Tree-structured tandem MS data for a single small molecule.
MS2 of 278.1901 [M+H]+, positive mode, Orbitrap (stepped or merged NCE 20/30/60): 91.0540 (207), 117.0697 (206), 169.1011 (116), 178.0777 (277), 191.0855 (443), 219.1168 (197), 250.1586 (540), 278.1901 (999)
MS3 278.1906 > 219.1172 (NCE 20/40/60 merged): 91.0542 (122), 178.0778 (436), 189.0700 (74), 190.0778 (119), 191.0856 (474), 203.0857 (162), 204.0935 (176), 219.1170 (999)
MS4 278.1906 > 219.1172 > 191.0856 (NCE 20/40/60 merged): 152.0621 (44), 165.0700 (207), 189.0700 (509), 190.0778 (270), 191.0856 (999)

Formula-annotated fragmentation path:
C20H24N+ -(C3H9N)-> C17H15+ -(C2H4)-> C15H11+
Which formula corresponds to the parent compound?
C20H23N
What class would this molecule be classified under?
Benzenoids > Anthracenes
What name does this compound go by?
maprotiline
Which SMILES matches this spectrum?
CNCCCC12CCC(c3ccccc31)c1ccccc12
